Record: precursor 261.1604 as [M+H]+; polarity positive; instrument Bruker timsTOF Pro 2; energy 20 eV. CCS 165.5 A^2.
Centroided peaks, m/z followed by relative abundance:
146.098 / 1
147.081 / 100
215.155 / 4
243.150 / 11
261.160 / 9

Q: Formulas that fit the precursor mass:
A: C8H20N8S (-0.2 ppm), C15H20N2O2 (+2.5 ppm), C14H25ClO2 (-4.6 ppm), C10H20F4N2O (+7.5 ppm); 8 CHNOPSFCl formulas within 10 ppm
Q: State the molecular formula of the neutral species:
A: C15H20N2O2
Q: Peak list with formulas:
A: 243.150 C15H19N2O+; 215.155 C14H19N2+; 147.081 C10H11O+
Q: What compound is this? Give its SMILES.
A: CCCc1ccc(C(=O)NC2CCCNC2=O)cc1
